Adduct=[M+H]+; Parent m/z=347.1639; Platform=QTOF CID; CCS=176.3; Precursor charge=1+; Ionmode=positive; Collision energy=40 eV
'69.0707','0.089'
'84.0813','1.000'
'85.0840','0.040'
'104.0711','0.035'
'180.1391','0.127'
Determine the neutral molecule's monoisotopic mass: 346.1562
Composition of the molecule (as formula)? C15H26N2O5S
Composition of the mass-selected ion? C15H27N2O5S+
Major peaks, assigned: 180.1391 C11H18NO+, 84.0813 C5H10N+, 69.0707 C5H9+
Groups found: carboxylic acid; amide; sulfonamide; piperidine
Write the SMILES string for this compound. CN(CCC(=O)O)S(=O)(=O)C1CCCN(C(=O)C2CCCC2)C1
Identify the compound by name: 3-(N-methyl-1-cyclopentanecarbonylpiperidine-3-sulfonamido)propanoic acid
